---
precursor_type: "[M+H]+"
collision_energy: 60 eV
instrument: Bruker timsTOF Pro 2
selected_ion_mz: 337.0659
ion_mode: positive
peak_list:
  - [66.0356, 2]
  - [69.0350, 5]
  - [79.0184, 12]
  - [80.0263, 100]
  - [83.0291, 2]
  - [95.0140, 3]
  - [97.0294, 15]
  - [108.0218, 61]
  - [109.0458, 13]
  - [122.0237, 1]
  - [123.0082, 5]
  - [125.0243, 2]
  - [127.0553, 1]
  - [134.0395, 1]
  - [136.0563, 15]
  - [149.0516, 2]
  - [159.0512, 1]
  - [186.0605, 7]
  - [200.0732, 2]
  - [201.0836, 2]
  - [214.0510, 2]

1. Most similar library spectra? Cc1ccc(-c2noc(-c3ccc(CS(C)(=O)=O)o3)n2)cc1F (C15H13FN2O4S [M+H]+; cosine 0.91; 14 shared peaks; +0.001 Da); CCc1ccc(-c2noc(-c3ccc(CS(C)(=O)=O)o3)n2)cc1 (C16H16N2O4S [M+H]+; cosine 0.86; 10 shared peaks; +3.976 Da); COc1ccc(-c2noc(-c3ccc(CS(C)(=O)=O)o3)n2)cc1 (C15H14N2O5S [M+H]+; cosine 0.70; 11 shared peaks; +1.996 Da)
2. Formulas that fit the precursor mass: C15H13FN2O4S (+1.8 ppm), C15H8N6O4 (-6.2 ppm), C10H22ClO6PS (+6.8 ppm), C15H16ClF3OS (+7.1 ppm); 114 CHNOPSFCl formulas within 10 ppm
3. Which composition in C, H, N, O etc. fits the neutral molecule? C15H13FN2O4S
4. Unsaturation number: 10
5. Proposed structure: Cc1cc(-c2noc(-c3ccc(CS(C)(=O)=O)o3)n2)ccc1F
